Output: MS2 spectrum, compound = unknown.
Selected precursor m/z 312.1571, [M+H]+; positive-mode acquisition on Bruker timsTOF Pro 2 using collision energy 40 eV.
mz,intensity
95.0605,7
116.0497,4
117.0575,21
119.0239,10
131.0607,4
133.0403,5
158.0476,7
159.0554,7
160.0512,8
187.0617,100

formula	C15H17N7O
groups	urea, pyridine, pyrazole
smiles	O=C(Nc1ccc(-n2cccn2)nc1)N(C)Cc1cnn(C)c1
